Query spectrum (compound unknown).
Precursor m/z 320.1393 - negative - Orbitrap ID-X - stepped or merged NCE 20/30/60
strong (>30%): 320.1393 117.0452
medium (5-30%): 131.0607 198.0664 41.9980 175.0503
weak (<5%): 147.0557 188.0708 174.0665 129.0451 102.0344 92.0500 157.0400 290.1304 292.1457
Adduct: [M-H]-
Formula: C19H19N3O2
Smiles: O=C(Cn1cnc2ccccc21)NCC1Cc2ccccc2CO1
